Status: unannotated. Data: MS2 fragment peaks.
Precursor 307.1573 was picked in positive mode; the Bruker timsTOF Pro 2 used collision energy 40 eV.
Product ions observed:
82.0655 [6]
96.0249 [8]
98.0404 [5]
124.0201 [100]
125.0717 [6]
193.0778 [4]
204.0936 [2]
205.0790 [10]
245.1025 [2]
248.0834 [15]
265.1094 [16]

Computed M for [M+H]+: 307.1573 - 1.0073 = 306.1500
26 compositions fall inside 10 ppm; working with C15H19FN4O2 (+2.7 ppm; RDBE 8).
Explaining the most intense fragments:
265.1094 C12H14FN4O2+, loss of propene (C3H6)
248.0834 C12H11FN3O2+, loss of C3H9N
205.0790 C11H10FN2O+, loss of C4H10N2O
124.0201 C6H3FNO+, loss of C9H17N3O
96.0249 C5H3FN+, loss of C10H17N3O2
Fragment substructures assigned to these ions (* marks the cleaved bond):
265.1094 *N1C(=O)NC2CN(C(=O)c3ccncc3F)CCC21
248.0834 *C(=O)NC1CN(C(=O)c2ccncc2F)CCC1*
205.0790 *C1CCN(C(=O)c2ccncc2F)CC1*
124.0201 *C(=O)c1ccncc1F
All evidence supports C15H19FN4O2 with the connectivity Fc1cnccc1C(=O)N1CCC2C(C1)NC(=O)N2C(C)C.
